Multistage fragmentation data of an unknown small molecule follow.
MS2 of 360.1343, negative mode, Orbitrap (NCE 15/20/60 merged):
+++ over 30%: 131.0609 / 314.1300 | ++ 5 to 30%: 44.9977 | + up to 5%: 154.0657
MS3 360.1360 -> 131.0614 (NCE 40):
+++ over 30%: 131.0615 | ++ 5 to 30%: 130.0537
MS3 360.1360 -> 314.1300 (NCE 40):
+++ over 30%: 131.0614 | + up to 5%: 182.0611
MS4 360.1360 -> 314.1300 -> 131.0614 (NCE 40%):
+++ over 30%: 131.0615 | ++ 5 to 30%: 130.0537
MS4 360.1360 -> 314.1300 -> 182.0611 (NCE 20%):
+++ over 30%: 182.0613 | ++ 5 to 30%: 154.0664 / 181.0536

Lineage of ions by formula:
C21H18N3O3- -(C13H11NO3)-> C8H7N2-
C21H18N3O3- -(CH2O2)-> C20H16N3O- -(C12H9NO)-> C8H7N2-
C21H18N3O3- -(CH2O2)-> C20H16N3O- -(C8H8N2)-> C12H8NO-
adduct	[M+HCOO]-
formula	C20H17N3O
smiles	O=C(CCc1ccc2ccccc2n1)Nc1cccc2cc[nH]c12
name	N-(1H-indol-7-yl)-3-(quinolin-2-yl)propanamide
